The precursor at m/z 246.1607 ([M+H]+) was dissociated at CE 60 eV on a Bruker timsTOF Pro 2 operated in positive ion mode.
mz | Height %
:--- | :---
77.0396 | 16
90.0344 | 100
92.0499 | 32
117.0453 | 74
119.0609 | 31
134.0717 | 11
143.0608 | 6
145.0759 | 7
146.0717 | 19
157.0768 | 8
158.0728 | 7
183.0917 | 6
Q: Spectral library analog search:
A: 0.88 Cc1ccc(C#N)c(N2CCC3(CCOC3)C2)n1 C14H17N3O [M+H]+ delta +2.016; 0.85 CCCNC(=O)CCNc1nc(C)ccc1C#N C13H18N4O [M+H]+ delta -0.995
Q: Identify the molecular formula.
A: C14H19N3O
Q: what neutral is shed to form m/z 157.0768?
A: C4H11NO
Q: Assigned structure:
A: c1(C)ccc(C#N)c(N2CCCCC(CO)C2)n1
Q: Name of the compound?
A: 2-[3-(hydroxymethyl)azepan-1-yl]-6-methylpyridine-3-carbonitrile
